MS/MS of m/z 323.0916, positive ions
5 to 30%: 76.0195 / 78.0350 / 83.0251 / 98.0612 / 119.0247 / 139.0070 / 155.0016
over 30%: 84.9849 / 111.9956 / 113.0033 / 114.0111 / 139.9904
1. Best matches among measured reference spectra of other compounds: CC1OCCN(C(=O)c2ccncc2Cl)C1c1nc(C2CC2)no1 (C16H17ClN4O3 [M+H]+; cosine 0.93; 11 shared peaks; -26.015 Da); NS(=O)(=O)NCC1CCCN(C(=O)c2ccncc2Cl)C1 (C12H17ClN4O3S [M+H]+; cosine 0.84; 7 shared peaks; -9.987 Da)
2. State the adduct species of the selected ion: [M+H]+
3. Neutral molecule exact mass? 322.0833
4. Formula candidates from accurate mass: C9H18ClF3N4OS (+0.4 ppm), C14H15ClN4O3 (+3.3 ppm), C17H11FN4O2 (-7.1 ppm); 85 CHNOPSFCl formulas within 10 ppm
5. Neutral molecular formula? C14H15ClN4O3
6. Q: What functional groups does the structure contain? amide; pyridine; morpholine; aryl chloride
7. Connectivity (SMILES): C(=O)(c1ccncc1Cl)N1CCOC(C)C1c1nc(C)no1
8. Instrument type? Bruker timsTOF Pro 2
9. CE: 60 eV
10. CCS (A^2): 171.7
